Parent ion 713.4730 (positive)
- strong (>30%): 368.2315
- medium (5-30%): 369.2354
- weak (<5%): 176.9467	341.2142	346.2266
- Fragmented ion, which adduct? [2M+Na]+
- Deduce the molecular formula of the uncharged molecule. C20H31N3O2
- Instrument: Bruker timsTOF Pro 2
- CE: stepped 20/40/60 eV
- CCS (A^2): 269.3
